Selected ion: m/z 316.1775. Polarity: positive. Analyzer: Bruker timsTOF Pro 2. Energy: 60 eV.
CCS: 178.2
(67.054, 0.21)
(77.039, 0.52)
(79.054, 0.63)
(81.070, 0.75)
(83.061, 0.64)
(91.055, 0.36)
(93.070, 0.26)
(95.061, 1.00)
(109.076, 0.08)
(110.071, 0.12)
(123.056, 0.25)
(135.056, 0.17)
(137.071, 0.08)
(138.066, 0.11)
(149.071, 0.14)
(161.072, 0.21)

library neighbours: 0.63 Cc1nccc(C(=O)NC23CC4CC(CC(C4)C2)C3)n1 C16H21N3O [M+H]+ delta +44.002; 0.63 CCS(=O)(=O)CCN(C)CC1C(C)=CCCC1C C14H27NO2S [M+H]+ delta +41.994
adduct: [M+H]+
formula: C16H21N5O2
precursor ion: C16H22N5O2+
rdbe: 9
smiles: c1(C)cn2nnc(C(=O)NC(C)C3CC4CCC3C4)c2c(=O)[nH]1
